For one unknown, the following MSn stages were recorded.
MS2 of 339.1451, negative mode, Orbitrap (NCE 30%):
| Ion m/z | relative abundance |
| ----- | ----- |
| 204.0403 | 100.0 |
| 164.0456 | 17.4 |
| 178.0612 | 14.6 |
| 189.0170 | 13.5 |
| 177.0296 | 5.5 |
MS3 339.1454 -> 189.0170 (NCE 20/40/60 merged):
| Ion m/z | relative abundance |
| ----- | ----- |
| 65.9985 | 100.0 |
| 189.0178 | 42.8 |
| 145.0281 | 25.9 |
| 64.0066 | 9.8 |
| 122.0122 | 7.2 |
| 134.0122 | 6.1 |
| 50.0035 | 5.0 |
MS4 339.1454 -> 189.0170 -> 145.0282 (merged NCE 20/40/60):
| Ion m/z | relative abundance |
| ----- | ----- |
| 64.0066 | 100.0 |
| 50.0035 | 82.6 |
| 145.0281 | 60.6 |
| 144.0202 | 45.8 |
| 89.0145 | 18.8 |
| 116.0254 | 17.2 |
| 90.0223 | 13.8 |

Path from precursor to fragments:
C18H19N4O3- -(C10H16N)-> C8H3N3O3- -(CO2)-> C7H3N3O-
1. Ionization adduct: [M-H]-
2. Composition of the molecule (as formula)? C18H20N4O3
3. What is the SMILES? c1(C)noc2nc(C)n(CC(=O)Nc3c(C)cc(C)cc3C)c(=O)c12
4. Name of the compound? 2-{3,6-DIMETHYL-4-OXO-4H,5H-[1,2]OXAZOLO[5,4-D]PYRIMIDIN-5-YL}-N-(2,4,6-TRIMETHYLPHENYL)ACETAMIDE
